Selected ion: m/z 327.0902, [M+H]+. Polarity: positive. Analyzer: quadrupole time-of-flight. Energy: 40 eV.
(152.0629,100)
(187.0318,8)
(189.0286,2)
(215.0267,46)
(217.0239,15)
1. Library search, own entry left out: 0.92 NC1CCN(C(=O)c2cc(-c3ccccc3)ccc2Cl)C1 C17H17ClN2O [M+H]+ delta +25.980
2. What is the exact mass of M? 326.0822
3. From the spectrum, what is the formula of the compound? C18H15ClN2O2
4. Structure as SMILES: Cc1noc(C)c1NC(=O)c1cc(-c2ccccc2)ccc1Cl
5. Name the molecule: 4-chloro-N-(3,5-dimethyl-1,2-oxazol-4-yl)-[1,1'-biphenyl]-3-carboxamide
